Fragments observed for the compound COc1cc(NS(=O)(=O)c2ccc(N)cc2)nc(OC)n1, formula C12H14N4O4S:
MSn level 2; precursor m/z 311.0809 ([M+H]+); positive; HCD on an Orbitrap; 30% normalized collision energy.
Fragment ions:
INTENSE, over 30%:
156.0770 [C6H10N3O2+], 156.0116 [C6H6NO2S+], 108.0445
MODERATE, 5 to 30%:
92.0496 [C6H6N+], 245.1040, 311.0816 [C12H15N4O4S+], 218.0237 [C6H8N3O4S+], 155.0692
FAINT, up to 5%:
230.0805, 79.0213
